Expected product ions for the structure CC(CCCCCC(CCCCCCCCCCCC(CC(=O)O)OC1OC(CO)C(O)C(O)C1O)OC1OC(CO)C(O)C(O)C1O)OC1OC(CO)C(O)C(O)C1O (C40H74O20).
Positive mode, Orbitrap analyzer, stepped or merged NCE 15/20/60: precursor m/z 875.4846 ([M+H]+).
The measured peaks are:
67.0540/13 (C5H7+) | 69.0696/9 (C5H9+) | 81.0696/22 (C6H9+) | 95.0853/23 (C7H11+) | 97.1010/6 (C7H13+) | 109.1009/11 (C8H13+) | 293.2844/18 | 317.2845/6 | 335.2948/17 | 353.3051/24 | 371.3157/47 (C22H43O4+) | 389.3264/100 (C22H45O5+)
